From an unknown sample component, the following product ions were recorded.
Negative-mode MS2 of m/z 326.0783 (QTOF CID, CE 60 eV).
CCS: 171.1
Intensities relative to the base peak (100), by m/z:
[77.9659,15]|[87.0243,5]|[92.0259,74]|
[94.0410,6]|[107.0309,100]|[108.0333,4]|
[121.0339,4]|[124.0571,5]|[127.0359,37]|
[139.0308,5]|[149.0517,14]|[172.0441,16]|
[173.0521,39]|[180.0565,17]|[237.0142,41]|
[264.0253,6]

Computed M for [M-H]-: 326.0783 + 1.0073 = 327.0856
Tolerance 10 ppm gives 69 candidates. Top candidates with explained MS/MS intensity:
C15H19FNO2PS -0.7 ppm, 100%
C14H15F2N3O2S +0.8 ppm, 100%
C16H19ClFNOS -1.3 ppm, 96%
C9H16ClF2N7S +3.4 ppm, 99%
C17H14FN3OS +4.3 ppm, 96%
Coverage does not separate C14H15F2N3O2S from C15H19FNO2PS; the formula is C14H15F2N3O2S (+0.8 ppm, RDBE 8).
Main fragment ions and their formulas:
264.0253 C11H7FN3O2S-, loss of C3H7F
127.0359 C7H5F2-, loss of C7H9N3O2S
94.0410 C4H4N3-, loss of C10H10F2O2S
92.0259 C4H2N3-, loss of C10H12F2O2S
87.0243 C7H3-, loss of C7H11F2N3O2S
77.9659 NO2S-, loss of C14H14F2N2
Fragment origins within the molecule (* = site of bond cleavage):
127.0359 *c1cc(C)c(F)cc1F
77.9659 *NS(*)(=O)=O
The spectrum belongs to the C14H15F2N3O2S compound Cc1cc(S(=O)(=O)NC2CC(C)n3ccnc32)c(F)cc1F.
